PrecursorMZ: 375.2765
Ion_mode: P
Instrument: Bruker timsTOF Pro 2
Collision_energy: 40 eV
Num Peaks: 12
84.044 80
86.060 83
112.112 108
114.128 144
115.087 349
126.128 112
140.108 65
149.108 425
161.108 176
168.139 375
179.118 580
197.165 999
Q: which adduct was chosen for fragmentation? [M+H]+. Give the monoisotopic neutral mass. 374.2682. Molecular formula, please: C21H34N4O2. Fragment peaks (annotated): 197.165 C11H21N2O+, 179.118 C10H15N2O+, 149.108 C9H13N2+. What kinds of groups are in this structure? amide; tertiary amine; imidazole. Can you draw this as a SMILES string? CN(CCC(=O)N1CCc2c(ncn2C)C12CCOCC2)C1CCCCC1.
